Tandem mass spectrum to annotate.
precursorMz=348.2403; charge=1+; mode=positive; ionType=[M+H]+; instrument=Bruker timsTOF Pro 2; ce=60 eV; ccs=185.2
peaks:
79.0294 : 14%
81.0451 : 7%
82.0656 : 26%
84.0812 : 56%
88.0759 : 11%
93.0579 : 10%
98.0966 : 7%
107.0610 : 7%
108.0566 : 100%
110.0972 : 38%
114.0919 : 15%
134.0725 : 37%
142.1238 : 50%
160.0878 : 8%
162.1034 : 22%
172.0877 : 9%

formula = C18H29N5O2
smiles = C1CN(c2cnccn2)CCC1C(=O)NC1CCCN(CCOC)C1
